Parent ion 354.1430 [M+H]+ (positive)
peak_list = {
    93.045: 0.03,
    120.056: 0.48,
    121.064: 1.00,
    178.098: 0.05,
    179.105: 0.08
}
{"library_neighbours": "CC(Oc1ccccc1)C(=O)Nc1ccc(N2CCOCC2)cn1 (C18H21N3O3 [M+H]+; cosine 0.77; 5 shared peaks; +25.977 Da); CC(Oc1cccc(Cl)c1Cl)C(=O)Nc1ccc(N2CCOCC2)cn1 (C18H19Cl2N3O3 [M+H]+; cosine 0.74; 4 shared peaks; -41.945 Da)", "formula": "C17H18F3N3O2", "smiles": "Cc1cc(C(=O)N2CC(O)CC2c2cccc(C(F)(F)F)c2)n(C)n1", "instrument": "Bruker timsTOF Pro 2", "collision_energy": "60 eV", "ccs": "182.2"}
